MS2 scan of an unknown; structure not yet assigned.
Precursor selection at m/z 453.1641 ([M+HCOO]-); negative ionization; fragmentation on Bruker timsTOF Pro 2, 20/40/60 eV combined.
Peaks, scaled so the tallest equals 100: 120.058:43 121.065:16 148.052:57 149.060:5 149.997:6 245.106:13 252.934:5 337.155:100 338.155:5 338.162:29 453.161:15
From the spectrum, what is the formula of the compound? C21H23F3N2O3. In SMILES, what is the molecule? Cc1cc(C(=O)N2CCCC2C(O)C(F)(F)F)cc(C)c1OCc1cccnc1.
